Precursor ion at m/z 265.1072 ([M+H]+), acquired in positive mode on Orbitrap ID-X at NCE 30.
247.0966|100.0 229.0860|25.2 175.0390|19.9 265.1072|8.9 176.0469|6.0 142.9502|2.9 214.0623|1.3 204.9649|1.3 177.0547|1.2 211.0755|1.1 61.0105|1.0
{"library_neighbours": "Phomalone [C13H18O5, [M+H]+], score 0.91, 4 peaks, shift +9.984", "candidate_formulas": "C10H12F4N4 (+0.4 ppm), C14H16O5 (+0.6 ppm), C8H9FN10 (+1.3 ppm), C8H17N4O4P (+4.5 ppm); 11 CHNOPSFCl formulas within 5 ppm", "formula": "C14H16O5", "fragments": "247.0966 C14H15O4+, 229.0860 C14H13O3+, 175.0390 C10H7O3+", "neutral_losses": "H2O (water) to 247.0966; H4O2 (two waters) to 229.0860", "smiles": "CC(C)(O)C(O)Cc1cc2ccc(=O)oc2cc1O", "name": "(+)-Peusedanol", "main_genus": "Peucedanum"}
